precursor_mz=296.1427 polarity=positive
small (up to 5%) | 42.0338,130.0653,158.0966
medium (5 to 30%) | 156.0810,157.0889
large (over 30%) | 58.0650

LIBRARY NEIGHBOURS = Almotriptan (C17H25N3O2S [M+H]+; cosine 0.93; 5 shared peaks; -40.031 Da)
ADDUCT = [M+H]+
CANDIDATE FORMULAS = C14H21N3O2S (-0.1 ppm), C14H18F5N (-1.8 ppm), C11H19F2N3O4 (+3.6 ppm); 10 CHNOPSFCl formulas within 5 ppm
FORMULA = C14H21N3O2S
RDBE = 6
SMILES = CNS(=O)(=O)Cc1ccc2[nH]cc(CCN(C)C)c2c1
NAME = sumatriptan
INSTRUMENT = Orbitrap ID-X
COLLISION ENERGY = 60% (normalized)
